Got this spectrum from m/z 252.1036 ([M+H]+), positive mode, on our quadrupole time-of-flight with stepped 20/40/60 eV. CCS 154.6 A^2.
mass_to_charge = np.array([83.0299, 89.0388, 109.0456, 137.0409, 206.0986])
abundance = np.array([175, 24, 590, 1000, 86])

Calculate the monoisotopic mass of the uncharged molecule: 251.0958
State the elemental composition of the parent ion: C13H15FNO3+
m/z 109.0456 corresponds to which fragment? C7H6F+
Which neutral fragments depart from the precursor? CH2O2 (formic acid (or H2O + CO)) to 206.0986
Which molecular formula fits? C13H14FNO3
Molecular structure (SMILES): Cc1ccc(C(=O)NC2(C(=O)O)CCC2)cc1F
